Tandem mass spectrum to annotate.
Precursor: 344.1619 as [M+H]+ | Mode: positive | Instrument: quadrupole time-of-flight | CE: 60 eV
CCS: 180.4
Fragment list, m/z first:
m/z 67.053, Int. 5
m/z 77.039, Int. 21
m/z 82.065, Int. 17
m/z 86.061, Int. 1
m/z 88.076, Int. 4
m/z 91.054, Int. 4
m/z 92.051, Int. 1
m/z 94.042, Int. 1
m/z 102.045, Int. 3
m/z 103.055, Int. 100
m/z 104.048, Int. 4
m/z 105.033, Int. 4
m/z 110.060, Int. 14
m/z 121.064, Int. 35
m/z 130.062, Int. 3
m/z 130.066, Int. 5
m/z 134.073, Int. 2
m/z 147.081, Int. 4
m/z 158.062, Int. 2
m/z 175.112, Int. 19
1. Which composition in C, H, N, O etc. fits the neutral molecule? C18H21N3O4
2. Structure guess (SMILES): COCCN1CC(C(=O)NCc2coc(-c3ccccc3)n2)CC1=O
